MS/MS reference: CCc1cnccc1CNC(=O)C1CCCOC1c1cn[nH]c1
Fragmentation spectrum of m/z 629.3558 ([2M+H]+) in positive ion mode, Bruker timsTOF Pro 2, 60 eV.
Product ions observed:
strong (>30%): 315.182
medium (5-30%): 135.092 163.085
weak (<5%): 108.083 153.101
